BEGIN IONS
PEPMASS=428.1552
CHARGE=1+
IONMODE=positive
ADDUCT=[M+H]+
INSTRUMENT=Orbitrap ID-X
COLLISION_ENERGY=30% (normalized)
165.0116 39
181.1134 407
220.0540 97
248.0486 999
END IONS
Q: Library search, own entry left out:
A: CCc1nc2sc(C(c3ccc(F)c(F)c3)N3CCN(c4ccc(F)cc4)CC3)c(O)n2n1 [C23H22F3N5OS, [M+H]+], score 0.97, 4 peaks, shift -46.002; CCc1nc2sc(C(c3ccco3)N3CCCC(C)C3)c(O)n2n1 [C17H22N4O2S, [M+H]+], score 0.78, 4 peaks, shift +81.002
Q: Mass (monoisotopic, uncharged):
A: 427.1478
Q: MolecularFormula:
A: C21H22FN5O2S
Q: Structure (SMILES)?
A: c1(C(c2sc3nc(CC)nn3c2O)N2CCN(c3ccccc3F)CC2)ccco1
